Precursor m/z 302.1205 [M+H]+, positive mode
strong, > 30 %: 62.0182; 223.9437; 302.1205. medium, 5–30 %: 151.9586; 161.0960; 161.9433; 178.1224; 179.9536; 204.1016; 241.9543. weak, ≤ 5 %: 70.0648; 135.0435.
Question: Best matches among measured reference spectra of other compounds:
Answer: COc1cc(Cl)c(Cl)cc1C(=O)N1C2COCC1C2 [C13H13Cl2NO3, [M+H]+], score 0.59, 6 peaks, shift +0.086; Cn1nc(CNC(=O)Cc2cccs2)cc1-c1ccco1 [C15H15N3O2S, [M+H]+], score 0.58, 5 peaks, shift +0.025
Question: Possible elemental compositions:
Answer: C17H19NO2S (-1.4 ppm), C8H21FN5O2PS (-1.8 ppm), C12H22F3NS2 (-4.5 ppm), C11H25Cl2N3S (-4.7 ppm); 17 CHNOPSFCl formulas within 5 ppm
Question: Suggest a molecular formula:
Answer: C17H19NO2S
Question: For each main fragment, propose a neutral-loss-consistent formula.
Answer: 204.1016 C12H14NO2+; 178.1224 C11H16NO+; 161.0960 C11H13O+
Question: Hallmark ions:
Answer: 70.0648 = pyrrolinium (proline/pyrrolidine immonium)
Question: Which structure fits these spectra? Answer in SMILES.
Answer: COc1ccc(C2CCN(C(=O)Cc3cccs3)C2)cc1
Question: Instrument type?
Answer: Orbitrap ID-X
Question: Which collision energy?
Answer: 20% (normalized)
